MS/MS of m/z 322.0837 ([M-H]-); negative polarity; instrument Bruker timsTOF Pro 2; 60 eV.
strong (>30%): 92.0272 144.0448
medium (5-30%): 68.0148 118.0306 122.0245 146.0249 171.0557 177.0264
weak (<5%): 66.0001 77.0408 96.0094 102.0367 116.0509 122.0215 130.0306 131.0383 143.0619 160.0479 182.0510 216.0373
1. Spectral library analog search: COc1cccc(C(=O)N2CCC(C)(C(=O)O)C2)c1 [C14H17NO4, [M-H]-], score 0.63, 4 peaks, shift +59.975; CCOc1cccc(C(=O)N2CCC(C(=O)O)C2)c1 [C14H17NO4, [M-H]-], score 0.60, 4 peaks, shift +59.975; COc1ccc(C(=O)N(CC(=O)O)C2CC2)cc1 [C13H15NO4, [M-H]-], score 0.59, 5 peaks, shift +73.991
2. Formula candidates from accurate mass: C17H13N3O4 (+1.1 ppm), C9H14F5N3O4 (+1.6 ppm), C7H20ClFN5O4P (-4.9 ppm), C9H18Cl2F3N5 (+5.7 ppm), C9H18ClN7O2S (-6.6 ppm); 62 CHNOPSFCl formulas within 10 ppm
3. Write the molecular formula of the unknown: C17H13N3O4
4. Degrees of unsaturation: 13
5. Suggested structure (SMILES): O=C(NCc1coc(-c2ccccc2)n1)c1cccc([N+](=O)[O-])c1
